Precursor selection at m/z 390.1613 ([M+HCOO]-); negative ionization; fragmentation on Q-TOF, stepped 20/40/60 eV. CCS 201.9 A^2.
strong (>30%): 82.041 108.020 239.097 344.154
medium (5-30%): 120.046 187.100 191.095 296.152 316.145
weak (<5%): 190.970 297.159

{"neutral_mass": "345.1623", "formula": "C17H23N5OS", "rdbe": "9", "groups": "urea, thioether, pyridine, pyrazole", "smiles": "CSC1(CNC(=O)Nc2ccn(CCc3ccncc3)n2)CCC1"}
